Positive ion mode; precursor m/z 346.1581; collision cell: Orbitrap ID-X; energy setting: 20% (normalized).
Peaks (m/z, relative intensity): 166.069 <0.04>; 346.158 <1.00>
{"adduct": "[M+H]+", "formula": "C18H23N3O2S", "fragments": "166.069 C9H12NS+", "smiles": "O=C1NC(C2CC2)(C2CC2)C(=O)N1Cc1csc(C2CCCC2)n1"}
